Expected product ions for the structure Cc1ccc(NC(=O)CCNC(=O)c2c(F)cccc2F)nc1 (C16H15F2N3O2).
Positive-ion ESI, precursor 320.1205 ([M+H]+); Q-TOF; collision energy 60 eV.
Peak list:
141.0152 [100]
92.0495 [43]
109.0762 [33]
113.0199 [16]
158.0418 [5]
65.0386 [4]
121.0764 [4]
145.0763 [4]
Collision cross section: 170.5
